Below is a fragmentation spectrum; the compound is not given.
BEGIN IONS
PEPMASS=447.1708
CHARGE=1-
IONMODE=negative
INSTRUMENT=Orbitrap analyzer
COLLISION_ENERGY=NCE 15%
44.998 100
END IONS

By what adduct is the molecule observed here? [M+HCOO]-. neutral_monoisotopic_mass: 402.1726. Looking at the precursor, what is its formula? C21H27N4O5S-. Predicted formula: C20H26N4O3S. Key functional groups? lactam, aniline nitrogen, sulfonamide, benzene ring, piperazine. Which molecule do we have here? 2-METHYL-8-{[4-(2-METHYLPHENYL)PIPERAZIN-1-YL]SULFONYL}-1H,2H,3H,4H,5H-PYRROLO[1,2-A][1,4]DIAZEPIN-1-ONE. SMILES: Cc1ccccc1N1CCN(S(=O)(=O)c2cc3n(c2)CCCN(C)C3=O)CC1.
